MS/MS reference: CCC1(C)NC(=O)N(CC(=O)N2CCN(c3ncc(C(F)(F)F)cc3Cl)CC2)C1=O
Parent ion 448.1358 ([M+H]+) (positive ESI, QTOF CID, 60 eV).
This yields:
Ion m/z | 84.0812 | 98.0604 | 127.0870 | 155.0820 | 196.0140 | 203.0185 | 223.0248 | 249.0409
Relative | 28 | 35 | 66 | 4 | 6 | 4 | 100 | 5
